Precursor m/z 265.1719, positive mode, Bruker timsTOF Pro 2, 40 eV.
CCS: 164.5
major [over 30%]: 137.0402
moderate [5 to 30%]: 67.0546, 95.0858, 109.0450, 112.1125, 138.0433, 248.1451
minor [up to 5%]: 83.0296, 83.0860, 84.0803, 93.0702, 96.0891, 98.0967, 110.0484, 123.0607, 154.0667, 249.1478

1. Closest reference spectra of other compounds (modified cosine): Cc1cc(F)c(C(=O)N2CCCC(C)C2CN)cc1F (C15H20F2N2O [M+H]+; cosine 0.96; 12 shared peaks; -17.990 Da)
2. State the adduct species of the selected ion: [M+H]+
3. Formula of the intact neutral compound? C15H21FN2O
4. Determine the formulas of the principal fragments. 137.0402 C8H6FO+, 109.0450 C7H6F+, 95.0858 C7H11+
5. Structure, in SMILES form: Cc1ccc(F)c(C(=O)N2CCCC(C)C2CN)c1
